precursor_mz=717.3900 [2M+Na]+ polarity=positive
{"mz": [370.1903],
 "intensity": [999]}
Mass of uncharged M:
347.2009
So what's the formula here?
C19H26FN3O2
Assigned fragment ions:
370.1903 C19H26FN3NaO2+
Which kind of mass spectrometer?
Bruker timsTOF Pro 2
Energy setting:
20 eV
CCS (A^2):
261.6
